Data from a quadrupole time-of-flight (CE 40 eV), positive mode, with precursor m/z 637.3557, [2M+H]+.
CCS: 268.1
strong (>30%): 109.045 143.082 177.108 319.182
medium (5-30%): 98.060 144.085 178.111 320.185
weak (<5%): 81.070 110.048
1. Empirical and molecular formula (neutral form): C18H23FN2O2
2. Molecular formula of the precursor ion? C36H47F2N4O4+
3. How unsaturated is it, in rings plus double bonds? 8
4. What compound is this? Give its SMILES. N1(C)C(=O)CCC1C(=O)NC(c1ccc(F)cc1)C1CCCC1
